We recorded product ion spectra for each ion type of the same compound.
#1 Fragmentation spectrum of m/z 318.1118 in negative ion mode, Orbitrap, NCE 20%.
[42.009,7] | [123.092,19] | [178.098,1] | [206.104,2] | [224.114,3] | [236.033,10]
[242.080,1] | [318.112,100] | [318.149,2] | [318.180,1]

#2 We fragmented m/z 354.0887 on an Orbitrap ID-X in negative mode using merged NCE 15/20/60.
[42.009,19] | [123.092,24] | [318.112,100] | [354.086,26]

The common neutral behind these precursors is 319.1191 from 318.1118 as [M-H]-, 319.1193 from 354.0887 as [M+Cl]-.
{"formula": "C15H18ClN5O", "fragments": "from the [M+Cl]- precursor, 318.112 C15H17ClN5O-", "smiles": "N(Cc1nnnn1C1CCCCC1)C(=O)c1ccccc1Cl"}
